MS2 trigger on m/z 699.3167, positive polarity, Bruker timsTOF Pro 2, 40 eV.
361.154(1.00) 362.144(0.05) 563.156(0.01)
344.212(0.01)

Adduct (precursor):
[2M+Na]+
Neutral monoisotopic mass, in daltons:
338.1630
Formula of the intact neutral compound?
C20H22N2O3
Unsaturation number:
11
